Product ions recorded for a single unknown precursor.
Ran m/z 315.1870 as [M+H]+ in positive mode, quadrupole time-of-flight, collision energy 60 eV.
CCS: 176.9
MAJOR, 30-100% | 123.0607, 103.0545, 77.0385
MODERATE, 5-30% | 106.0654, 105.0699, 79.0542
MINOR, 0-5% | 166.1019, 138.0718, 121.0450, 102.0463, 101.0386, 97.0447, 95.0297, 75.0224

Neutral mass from [M+H]+: 315.1870 - 1.0073 = 314.1797 Da.
23 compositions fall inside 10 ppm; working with C19H23FN2O (+0.9 ppm; RDBE 9).
Subformula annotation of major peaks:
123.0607 C8H8F+, loss of C11H16N2O
105.0699 C8H9+, loss of C11H15FN2O
103.0545 C8H7+, loss of C11H17FN2O
79.0542 C6H7+, loss of C13H17FN2O
77.0385 C6H5+, loss of C13H19FN2O; phenyl
Match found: C19H23FN2O / CCN(C(=O)CC(N)c1ccccc1)C(C)c1ccc(F)cc1
Note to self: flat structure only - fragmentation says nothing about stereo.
